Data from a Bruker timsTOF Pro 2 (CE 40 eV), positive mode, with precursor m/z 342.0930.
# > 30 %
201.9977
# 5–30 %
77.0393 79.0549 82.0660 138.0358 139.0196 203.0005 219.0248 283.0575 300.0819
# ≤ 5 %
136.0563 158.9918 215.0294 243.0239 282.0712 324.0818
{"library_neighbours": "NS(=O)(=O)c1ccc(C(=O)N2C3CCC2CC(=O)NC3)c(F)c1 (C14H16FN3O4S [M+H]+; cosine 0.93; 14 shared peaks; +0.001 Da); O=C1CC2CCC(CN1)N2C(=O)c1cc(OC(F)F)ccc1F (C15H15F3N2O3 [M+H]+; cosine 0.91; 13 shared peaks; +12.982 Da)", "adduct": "[M+H]+", "neutral_mass": "341.0846", "formula": "C14H16FN3O4S", "groups": "amide, lactam, sulfonamide, benzene ring, pyrrolidine, aryl fluoride", "smiles": "S(N)(=O)(=O)c1ccc(C(=O)N2C3CCC2CC(=O)NC3)cc1F"}
